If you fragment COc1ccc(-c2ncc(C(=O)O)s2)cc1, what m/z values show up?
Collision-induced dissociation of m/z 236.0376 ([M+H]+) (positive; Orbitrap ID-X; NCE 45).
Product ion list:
58.995/228,104.049/65,133.052/38,134.060/31,149.029/649 (C8H7NS+),151.021/268,177.024/850 (C9H7NOS+),190.032/88 (C10H8NOS+),192.048/482 (C10H10NOS+),193.019/999 (C9H7NO2S+),221.014/515 (C10H7NO3S+),236.037/416 (C11H10NO3S+)
